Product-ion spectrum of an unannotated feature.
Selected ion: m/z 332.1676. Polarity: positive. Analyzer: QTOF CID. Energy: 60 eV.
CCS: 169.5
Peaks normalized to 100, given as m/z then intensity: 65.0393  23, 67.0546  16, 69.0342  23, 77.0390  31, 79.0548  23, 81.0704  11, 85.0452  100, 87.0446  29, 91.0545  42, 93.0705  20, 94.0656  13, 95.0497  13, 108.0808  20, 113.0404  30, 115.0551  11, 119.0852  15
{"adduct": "[M+H]+", "neutral_mass": "331.1595", "precursor_ion": "C16H24F2NO4+", "fragments": "91.0545 C7H7+, 85.0452 C5H6F+, 77.0390 C6H5+", "formula": "C16H23F2NO4", "rdbe": "5", "groups": "carboxylic acid; amide; piperidine", "smiles": "CC(F)(F)C1(C(=O)N2CCC(C3CCC(C(=O)O)O3)CC2)CC1"}
